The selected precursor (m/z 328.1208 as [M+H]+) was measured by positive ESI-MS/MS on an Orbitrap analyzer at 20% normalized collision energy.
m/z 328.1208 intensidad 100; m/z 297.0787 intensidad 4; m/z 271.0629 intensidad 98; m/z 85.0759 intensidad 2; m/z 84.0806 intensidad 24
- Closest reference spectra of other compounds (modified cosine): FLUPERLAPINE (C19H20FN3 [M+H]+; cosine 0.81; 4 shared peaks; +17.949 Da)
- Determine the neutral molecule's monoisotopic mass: 327.1138
- Which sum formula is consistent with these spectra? C18H18ClN3O
- Can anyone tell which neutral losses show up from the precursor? CH5N (methylamine) to 297.0787
- Into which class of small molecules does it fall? Organoheterocyclic compounds > Benzoxazepines > Dibenzoxazepines
- Give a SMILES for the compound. CN1CCN(C2=Nc3ccccc3Oc3ccc(Cl)cc32)CC1
- Molecule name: loxapine
